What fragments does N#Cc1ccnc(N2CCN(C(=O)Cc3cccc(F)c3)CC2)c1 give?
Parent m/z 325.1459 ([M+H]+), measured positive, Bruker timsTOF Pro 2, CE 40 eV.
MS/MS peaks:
83.0288 | 0.036 / 109.0451 | 0.836 / 119.0603 | 0.030 / 146.0718 | 1.000 / 172.0877 | 0.074 / 189.1142 | 0.112
